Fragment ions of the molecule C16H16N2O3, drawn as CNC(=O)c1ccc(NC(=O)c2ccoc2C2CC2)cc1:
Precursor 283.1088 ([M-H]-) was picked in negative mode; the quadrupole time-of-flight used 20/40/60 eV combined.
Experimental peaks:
STRONG (over 30%): 92.051 149.072 283.109. MEDIUM (5 to 30%): 107.051 118.030 175.051. WEAK (up to 5%): 79.019.
